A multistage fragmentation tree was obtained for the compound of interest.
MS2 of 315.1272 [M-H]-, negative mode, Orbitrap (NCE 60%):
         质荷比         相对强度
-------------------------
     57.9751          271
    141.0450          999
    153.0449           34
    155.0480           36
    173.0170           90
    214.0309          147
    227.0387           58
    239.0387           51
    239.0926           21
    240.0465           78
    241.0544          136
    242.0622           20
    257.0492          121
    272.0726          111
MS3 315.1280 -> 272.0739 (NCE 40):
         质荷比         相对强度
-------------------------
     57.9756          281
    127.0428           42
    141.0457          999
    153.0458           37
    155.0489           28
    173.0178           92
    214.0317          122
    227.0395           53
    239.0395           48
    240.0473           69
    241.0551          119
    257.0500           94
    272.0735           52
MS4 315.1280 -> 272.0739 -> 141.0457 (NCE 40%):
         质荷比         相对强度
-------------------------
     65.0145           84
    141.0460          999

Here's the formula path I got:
C16H19N4OS- -(C3H7)-> C13H12N4OS-
Molecular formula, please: C16H20N4OS
What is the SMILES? c1(-c2nnc(SC(C)C)n2CCOC)c[nH]c2ccccc12
